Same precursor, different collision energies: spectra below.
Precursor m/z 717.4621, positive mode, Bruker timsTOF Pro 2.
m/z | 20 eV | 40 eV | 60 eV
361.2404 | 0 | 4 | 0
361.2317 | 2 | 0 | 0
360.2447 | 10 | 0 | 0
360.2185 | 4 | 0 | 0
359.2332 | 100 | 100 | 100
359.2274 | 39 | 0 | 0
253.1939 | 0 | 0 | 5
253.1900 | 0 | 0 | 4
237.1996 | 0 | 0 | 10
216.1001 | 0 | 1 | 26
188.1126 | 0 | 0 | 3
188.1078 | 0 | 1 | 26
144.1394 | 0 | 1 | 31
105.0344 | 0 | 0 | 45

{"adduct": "[2M+H]+", "fragments": "359.2332 C21H31N2O3+, 216.1001 C13H14NO2+, 188.1078 C12H14NO+, 144.1394 C8H18NO+, 105.0344 C7H5O+", "formula": "C21H30N2O3", "smiles": "O=C(c1ccccc1)N1CCC(C(=O)N2CCC(CCCO)CC2)CC1"}
